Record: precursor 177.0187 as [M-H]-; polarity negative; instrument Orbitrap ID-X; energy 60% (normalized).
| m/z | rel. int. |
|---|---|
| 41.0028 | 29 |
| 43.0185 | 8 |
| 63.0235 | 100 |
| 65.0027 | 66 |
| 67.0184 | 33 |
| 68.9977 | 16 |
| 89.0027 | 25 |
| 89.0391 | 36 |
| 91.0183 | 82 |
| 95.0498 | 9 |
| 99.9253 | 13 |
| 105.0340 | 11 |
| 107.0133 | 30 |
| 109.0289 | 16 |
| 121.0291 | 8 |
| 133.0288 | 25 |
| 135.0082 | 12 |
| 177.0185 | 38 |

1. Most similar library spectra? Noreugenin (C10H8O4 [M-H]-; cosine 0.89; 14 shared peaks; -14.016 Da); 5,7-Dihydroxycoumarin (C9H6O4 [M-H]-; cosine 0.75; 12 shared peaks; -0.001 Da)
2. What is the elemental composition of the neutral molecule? C9H6O4
3. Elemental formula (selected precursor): C9H5O4-
4. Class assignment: Organoheterocyclic compounds / Benzopyrans
5. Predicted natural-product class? Polyketides / Chromanes
6. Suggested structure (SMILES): c1cc(=O)c2c(O)cc(O)cc2o1
7. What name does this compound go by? 5,7-Dihydroxychromone
8. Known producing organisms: Maclura tricuspidata, Garcinia kola, Garcinia conrauana and 3 more
